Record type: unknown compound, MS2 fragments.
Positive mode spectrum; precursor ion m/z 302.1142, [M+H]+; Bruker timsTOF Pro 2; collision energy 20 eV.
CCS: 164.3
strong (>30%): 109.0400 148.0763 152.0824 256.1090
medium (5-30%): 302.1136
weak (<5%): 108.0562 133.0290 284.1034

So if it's [M+H]+, the molecule itself is 302.1142 - 1.0073 = 301.1069 Da.
38 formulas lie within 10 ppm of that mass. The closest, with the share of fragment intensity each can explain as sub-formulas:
C12H16FN3O5 -1.6 ppm, 62%
C15H15N3O4 +2.2 ppm, 100%
C10H13F2N7O2 -9.8 ppm, 100%
Equal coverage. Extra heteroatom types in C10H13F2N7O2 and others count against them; C15H15N3O4 stands (+2.2 ppm, RDBE 10).
Given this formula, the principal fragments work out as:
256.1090 C14H14N3O2+, loss of formic acid (or H2O + CO) (CH2O2)
152.0824 C7H10N3O+, loss of C8H6O3
148.0763 C9H10NO+, loss of C6H6N2O3
109.0400 C5H5N2O+, loss of C10H11NO3
Fragment-to-structure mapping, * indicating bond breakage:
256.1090 *C1c2ccccc2OCCN1C(=O)c1ccn(C)n1
152.0824 *CCN(*)C(=O)c1ccn(C)n1
148.0763 *C1c2ccccc2OCCN1*
109.0400 *C(=O)c1ccn(C)n1
Structure: Cn1ccc(C(=O)N2CCOc3ccccc3C2C(=O)O)n1 (C15H15N3O4).
